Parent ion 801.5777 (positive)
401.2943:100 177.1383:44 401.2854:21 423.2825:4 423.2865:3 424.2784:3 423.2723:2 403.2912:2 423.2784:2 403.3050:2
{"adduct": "[2M+H]+", "formula": "C23H36N4O2", "fragments": "177.1383 C11H17N2+", "smiles": "CC(C)(C)n1ncc2c1CCCC2NC(=O)C1CCCN1C(=O)C1CCCCC1", "instrument": "Bruker timsTOF Pro 2", "collision_energy": "20 eV", "ccs": "284.3"}
